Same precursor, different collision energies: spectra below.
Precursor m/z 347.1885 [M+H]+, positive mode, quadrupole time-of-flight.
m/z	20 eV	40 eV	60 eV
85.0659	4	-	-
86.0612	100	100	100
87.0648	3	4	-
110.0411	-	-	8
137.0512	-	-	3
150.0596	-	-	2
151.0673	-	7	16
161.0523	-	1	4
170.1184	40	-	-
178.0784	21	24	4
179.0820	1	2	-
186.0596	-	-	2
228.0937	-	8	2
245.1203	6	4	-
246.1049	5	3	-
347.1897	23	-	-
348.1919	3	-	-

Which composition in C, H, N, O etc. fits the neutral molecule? C18H23FN4O2. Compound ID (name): 4-(2,2-dimethylpropanamido)-N-[5-fluoro-2-(1H-pyrazol-1-yl)phenyl]butanamide. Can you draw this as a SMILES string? CC(C)(C)C(=O)NCCCC(=O)Nc1cc(F)ccc1-n1cccn1.
